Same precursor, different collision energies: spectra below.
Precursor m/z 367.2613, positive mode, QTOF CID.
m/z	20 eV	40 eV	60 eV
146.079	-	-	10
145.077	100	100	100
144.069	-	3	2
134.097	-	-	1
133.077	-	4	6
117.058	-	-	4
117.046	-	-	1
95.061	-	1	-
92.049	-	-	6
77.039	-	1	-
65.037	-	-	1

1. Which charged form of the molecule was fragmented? [M+H]+
2. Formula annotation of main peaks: 145.077 C9H9N2+
3. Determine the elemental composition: C21H30N6
4. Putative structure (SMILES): C1(c2cnn(C)c2)C(CN(C)Cc2cnc3c(C)cccn23)CCCN1C
